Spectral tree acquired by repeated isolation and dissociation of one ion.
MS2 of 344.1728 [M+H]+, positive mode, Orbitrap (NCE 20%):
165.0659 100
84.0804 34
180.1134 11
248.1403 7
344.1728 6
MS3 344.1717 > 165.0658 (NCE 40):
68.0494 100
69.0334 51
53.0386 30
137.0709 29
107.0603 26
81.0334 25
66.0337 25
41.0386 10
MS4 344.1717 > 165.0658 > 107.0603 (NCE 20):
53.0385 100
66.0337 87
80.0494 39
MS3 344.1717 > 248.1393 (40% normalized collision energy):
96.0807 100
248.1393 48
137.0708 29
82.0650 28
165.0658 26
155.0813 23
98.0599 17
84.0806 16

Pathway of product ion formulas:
C17H22N5O3+ -(C9H13N3O)-> C8H9N2O2+ -(C2H2O2)-> C6H7N2+
C17H22N5O3+ -(C4H4N2O)-> C13H18N3O2+
What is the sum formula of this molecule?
C17H21N5O3
Predicted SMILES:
Cc1ncn(CC(=O)N2CCCC(Oc3ncccn3)C2)c(=O)c1C
